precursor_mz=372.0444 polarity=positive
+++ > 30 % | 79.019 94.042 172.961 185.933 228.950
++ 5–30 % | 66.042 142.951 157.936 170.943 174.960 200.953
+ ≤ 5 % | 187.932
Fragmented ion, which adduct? [M+H]+. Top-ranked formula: C15H18BrNO5. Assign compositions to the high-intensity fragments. 228.950 C8H6BrO3+; 172.961 C6H6BrO+; 170.943 C6H4BrO+; 79.019 C5H3O+. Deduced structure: CCOc1c(Br)cc(C(=O)N2CCCC2C(=O)O)cc1OC. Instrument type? Bruker timsTOF Pro 2. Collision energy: 60 eV. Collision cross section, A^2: 178.6.
